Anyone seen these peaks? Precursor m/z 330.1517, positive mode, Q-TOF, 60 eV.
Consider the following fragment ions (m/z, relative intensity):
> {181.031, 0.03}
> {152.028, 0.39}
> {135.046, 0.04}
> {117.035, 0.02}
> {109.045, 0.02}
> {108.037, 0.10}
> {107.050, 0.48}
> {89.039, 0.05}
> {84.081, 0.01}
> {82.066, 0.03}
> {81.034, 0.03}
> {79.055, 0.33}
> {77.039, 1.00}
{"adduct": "[M+H]+", "formula": "C16H21F2NO4", "smiles": "CCOCC1CCN(Cc2ccc(CO)c3c2OC(F)(F)O3)C1"}
